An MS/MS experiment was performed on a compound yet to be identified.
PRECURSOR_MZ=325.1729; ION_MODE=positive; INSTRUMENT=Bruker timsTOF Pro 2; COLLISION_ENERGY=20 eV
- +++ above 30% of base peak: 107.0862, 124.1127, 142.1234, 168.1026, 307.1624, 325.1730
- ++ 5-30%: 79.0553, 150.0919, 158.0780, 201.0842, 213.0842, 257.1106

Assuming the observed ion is [M+H]+, M is 325.1729 - 1.0073 = 324.1656 Da.
Even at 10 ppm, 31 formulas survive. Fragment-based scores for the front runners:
C12H20N8O3 -0.7 ppm, 95%
C14H23F3N2O3 -1.4 ppm, 81%
C17H22F2N2O2 +2.1 ppm, 100%
C13H29N2O3PS +6.1 ppm, 76%
Of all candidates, C17H22F2N2O2 explains the product ions best (+2.1 ppm, RDBE 7).
Peak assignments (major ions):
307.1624 C17H21F2N2O+, loss of water (H2O)
257.1106 C12H15F2N2O2+, loss of C5H8
213.0842 C10H11F2N2O+, loss of C7H12O
201.0842 C9H11F2N2O+, loss of C8H12O
168.1026 C9H14NO2+, loss of C8H9F2N
158.0780 C8H10F2N+, loss of C9H13NO2
142.1234 C8H16NO+, loss of C9H7F2NO
124.1127 C8H14N+, loss of C9H9F2NO2
Explained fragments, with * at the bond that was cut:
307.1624 *C1CCN(C(=O)NC(c2ccccc2)C(F)F)C2(CCC2)C1
257.1106 *C(O)CCN(*)C(=O)NC(c1ccccc1)C(F)F
213.0842 *CN(*)C(=O)NC(c1ccccc1)C(F)F
201.0842 *N(*)C(=O)NC(c1ccccc1)C(F)F
The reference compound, O=C(NC(c1ccccc1)C(F)F)N1CCC(O)CC12CCC2, has the formula C17H22F2N2O2.
